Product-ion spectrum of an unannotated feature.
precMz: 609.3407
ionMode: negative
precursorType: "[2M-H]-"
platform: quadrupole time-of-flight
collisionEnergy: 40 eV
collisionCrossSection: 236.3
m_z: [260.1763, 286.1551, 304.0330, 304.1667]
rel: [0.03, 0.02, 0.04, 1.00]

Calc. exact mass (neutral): 305.1739
Parent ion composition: C32H45N6O6-
Key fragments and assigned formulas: 304.1667 C16H22N3O3-, 260.1763 C15H22N3O-
Can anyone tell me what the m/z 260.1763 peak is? C15H22N3O-
Anyone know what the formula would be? C16H23N3O3
Unsaturation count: 7
Substructures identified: carboxylic acid; amide; piperidine; pyrazole
Identified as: 3-[1-(4,5,6,7-tetrahydro-1H-indazole-3-carbonyl)piperidin-3-yl]propanoic acid
Report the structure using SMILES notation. C1CCC(CCC(=O)O)CN1C(=O)c1n[nH]c2c1CCCC2
